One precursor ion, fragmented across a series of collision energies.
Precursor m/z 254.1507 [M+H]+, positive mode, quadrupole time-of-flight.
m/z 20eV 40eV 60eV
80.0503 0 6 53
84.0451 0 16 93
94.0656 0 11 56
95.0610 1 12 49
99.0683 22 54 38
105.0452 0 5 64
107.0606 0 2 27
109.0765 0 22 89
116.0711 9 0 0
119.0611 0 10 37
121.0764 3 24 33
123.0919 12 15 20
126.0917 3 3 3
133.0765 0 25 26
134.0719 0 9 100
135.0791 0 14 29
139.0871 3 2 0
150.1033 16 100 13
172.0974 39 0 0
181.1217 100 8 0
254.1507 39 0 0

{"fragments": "172.0974 C8H14NO3+; 150.1033 C8H12N3+; 134.0719 C7H8N3+; 133.0765 C8H9N2+; 123.0919 C7H11N2+; 121.0764 C7H9N2+; 119.0611 C7H7N2+; 109.0765 C6H9N2+", "formula": "C12H19N3O3", "smiles": "CC(C(=O)O)N1CCOC(C)(c2cnn(C)c2)C1"}
